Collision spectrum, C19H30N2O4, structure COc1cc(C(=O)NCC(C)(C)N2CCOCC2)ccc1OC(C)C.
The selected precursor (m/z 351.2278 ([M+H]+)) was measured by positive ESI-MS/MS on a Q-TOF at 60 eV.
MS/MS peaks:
strong (>30%): 151.0398 [C8H7O3+] 123.0446 [C7H7O2+]
medium (5-30%): 108.0210 93.0337 [C6H5O+] 77.0388 [C6H5+]
weak (<5%): 136.0161 110.0367 95.0494 [C6H7O+] 88.0757 [C4H10NO+] 67.0545 [C5H7+]
